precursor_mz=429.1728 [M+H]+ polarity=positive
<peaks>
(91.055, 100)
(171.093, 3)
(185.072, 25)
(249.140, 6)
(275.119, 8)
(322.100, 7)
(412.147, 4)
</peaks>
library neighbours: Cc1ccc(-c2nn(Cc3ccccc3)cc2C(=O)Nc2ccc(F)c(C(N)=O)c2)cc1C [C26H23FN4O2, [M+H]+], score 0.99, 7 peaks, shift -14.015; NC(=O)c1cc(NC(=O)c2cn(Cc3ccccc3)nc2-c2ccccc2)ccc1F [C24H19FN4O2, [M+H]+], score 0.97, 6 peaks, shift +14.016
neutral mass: 428.1649
formula: C25H21FN4O2
fragments: 412.147 C25H19FN3O2+; 322.100 C18H13FN3O2+
smiles: NC(=O)c1cc(NC(=O)c2cn(Cc3ccccc3)nc2-c2ccc(C)cc2)ccc1F
instrument: Bruker timsTOF Pro 2
collision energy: 40 eV
ccs: 198.1
